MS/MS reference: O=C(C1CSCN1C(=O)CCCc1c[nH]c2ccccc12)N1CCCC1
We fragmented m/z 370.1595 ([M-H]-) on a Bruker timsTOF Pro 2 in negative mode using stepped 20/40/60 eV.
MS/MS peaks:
strong (>30%): 324.172 [C19H22N3O2-] 370.160 [C20H24N3O2S-]
medium (5-30%): 116.051 [C8H6N-] 124.041 139.088 [C7H11N2O-] 142.066 [C10H8N-] 156.083 [C11H10N-] 184.077 [C12H10NO-]
weak (<5%): 128.050 166.066 [C12H8N-] 200.108 [C13H14NO-] 253.098 [C15H13N2O2-] 255.151 281.166
Collision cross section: 182.2
